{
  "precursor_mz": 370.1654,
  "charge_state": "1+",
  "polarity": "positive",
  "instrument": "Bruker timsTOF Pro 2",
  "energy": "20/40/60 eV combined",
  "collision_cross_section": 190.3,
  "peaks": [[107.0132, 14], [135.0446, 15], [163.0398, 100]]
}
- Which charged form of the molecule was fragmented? [M+H]+
- What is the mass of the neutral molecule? 369.1576
- Which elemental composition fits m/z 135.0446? C8H7O2+
- Interpret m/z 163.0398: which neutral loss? C12H17NO2
- Neutral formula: C21H23NO5
- Unsaturation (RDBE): 11
- Structural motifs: ester; amide; benzene ring
- Structural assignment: CC(CCc1ccccc1)NC(=O)COC(=O)c1ccc2c(c1)OCCO2
